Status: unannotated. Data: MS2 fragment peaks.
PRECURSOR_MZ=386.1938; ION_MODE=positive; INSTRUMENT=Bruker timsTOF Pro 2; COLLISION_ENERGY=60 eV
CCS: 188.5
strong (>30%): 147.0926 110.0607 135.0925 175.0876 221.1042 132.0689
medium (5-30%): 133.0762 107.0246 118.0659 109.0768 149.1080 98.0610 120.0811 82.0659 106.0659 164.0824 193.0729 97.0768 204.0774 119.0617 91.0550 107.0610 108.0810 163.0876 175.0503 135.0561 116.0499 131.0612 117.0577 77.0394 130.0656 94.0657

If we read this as [M+H]+, the neutral should be 386.1938 - 1.0073 = 385.1865 Da.
There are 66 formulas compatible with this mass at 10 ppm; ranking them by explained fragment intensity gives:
C18H23N7O3 +0.7 ppm, 100%
C15H24FN7O4 -2.2 ppm, 100%
C16H28N5O4P -3.6 ppm, 100%
C17H27N3O7 +4.2 ppm, 97%
Candidate C18H23N7O3 preferred (+0.7 ppm, RDBE 11); candidates such as C15H24FN7O4 achieve the same coverage only with more heteroatom kinds.
Diagnostic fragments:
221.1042 C10H13N4O2+, loss of C8H11N3O
175.0876 C10H11N2O+, loss of C8H13N5O2
147.0926 C9H11N2+, loss of C9H13N5O3
135.0925 C8H11N2+, loss of C10H13N5O3
110.0607 C6H8NO+, loss of C12H16N6O2
Observed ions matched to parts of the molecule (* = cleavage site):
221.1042 *CC(*)CNc1c(C#N)c(=O)n(C)c(=O)n1C
110.0607 *CC1CC(=O)N(C)C1*
The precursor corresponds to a C18H23N7O3 species with structure Cc1c(C2C(CNc3c(C#N)c(=O)n(C)c(=O)n3C)CC(=O)N2C)cnn1C.
This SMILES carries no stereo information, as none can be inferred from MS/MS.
